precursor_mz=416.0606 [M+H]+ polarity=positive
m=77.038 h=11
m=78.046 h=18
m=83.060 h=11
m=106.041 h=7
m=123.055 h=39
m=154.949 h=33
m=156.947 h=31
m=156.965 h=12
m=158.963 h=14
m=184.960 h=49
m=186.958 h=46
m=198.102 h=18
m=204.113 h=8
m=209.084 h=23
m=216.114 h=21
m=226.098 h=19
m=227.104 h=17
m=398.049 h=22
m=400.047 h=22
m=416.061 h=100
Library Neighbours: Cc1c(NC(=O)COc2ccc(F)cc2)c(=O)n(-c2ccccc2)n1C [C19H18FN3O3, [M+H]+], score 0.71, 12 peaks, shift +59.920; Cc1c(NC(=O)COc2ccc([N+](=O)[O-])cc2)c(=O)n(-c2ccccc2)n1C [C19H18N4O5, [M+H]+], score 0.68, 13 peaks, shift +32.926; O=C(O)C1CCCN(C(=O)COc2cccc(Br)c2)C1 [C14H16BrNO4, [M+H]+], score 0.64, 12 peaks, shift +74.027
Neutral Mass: 415.0532
Formula: C19H18BrN3O3
Precursor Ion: C19H19BrN3O3+
Neutral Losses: H2O (water) to 398.049
Smiles: Cc1c(NC(=O)COc2ccc(Br)cc2)c(=O)n(-c2ccccc2)n1C
Instrument: Bruker timsTOF Pro 2
Collision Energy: 20/40/60 eV combined
Ccs: 194.3
